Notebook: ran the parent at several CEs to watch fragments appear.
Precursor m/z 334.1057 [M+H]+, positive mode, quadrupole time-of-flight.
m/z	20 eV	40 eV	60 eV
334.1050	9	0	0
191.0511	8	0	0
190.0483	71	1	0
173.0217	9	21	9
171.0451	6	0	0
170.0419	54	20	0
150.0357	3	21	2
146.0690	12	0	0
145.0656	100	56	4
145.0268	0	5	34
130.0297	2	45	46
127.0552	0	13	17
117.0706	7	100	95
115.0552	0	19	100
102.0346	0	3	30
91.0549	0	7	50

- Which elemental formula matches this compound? C18H14F3NO2
- Predicted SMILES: O=C(NCCc1cc2ccccc2o1)c1ccccc1C(F)(F)F
